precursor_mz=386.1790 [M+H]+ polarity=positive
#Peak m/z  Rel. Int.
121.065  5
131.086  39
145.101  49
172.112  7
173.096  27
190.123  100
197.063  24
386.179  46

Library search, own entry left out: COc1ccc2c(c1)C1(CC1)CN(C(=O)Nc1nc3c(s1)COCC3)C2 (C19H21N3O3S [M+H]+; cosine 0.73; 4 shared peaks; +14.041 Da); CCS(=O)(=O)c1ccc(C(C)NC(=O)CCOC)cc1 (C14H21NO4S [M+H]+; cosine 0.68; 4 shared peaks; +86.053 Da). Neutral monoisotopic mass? 385.1712. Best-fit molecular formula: C22H27NO3S. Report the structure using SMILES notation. CCS(=O)(=O)c1ccc(C(C)NC(=O)C2(c3cccc(C)c3)CCC2)cc1. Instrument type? Orbitrap ID-X. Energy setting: 20% (normalized).
